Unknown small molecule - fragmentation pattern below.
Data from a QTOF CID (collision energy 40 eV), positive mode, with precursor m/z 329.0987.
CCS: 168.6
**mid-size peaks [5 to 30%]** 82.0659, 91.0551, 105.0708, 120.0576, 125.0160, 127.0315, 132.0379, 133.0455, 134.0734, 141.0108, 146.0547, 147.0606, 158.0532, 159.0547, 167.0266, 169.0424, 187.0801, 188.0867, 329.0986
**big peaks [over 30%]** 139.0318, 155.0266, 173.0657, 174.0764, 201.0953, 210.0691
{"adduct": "[M+H]+", "formula": "C14H15ClF2N4O", "smiles": "FC(F)c1nnc2n1CCN(CCOc1cccc(Cl)c1)C2"}
